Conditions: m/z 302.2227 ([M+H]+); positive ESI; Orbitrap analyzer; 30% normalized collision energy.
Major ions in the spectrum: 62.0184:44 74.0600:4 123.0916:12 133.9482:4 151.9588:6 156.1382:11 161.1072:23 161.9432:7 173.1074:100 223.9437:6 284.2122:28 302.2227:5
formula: C18H27N3O
precursor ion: C18H28N3O+
neutral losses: H2O (water) to 284.2122
rdbe: 7
groups: alcohol, secondary amine, benzene ring, imidazole
smiles: CCCn1c(CNCC2(O)CCCCC2)nc2ccccc21
